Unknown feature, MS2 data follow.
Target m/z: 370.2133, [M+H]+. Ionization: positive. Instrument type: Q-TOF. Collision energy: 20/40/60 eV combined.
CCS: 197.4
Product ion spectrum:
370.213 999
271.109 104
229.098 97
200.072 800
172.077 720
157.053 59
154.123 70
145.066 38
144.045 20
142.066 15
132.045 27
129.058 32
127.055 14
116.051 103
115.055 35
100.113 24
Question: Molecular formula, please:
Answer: C21H27N3O3
Question: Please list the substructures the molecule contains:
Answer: amide, methoxy, benzene ring, pyridine
Question: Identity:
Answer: N-[3-(azepan-1-yl)-3-oxopropyl]-6-methoxy-2-methylquinoline-3-carboxamide
Question: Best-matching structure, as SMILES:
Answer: COc1ccc2nc(C)c(C(=O)NCCC(=O)N3CCCCCC3)cc2c1
